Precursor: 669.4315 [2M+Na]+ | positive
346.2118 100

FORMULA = C17H29N3O3
INSTRUMENT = Bruker timsTOF Pro 2
COLLISION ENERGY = 60 eV
CCS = 271.4
